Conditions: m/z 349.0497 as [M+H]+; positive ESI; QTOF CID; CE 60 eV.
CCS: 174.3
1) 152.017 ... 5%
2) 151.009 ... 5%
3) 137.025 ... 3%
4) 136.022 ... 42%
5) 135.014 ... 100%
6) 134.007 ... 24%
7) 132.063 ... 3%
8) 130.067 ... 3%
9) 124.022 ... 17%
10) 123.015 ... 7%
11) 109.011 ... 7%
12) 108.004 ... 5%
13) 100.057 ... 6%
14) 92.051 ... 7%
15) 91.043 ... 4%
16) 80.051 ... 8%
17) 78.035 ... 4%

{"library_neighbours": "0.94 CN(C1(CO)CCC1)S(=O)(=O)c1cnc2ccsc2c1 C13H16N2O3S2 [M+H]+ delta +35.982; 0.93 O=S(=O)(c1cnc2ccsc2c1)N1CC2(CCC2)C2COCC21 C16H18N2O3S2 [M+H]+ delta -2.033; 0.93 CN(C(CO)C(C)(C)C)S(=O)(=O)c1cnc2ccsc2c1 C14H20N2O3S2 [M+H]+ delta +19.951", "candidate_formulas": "C18H11F3O2S (-2.2 ppm), C12H19ClF2O3S2 (-2.3 ppm), C13H14F2N2O3S2 (+3.0 ppm), C13H14F6S2 (-4.9 ppm), C8H12F4N6OS2 (-7.4 ppm); 131 CHNOPSFCl formulas within 10 ppm", "formula": "C13H14F2N2O3S2", "rdbe": "7", "smiles": "O=S(=O)(c1cnc2ccsc2c1)N1CCC(F)(F)C(CO)C1"}
